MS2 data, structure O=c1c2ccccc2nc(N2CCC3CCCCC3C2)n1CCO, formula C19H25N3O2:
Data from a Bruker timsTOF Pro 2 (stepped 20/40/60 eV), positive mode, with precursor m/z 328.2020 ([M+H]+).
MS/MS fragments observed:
90.034; I=15 / 140.144; I=5 C9H18N+ / 145.040; I=4 C8H5N2O+ / 146.024; I=100 / 189.066; I=84 C10H9N2O2+ / 328.202; I=76 C19H26N3O2+
Ion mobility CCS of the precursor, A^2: 179.4
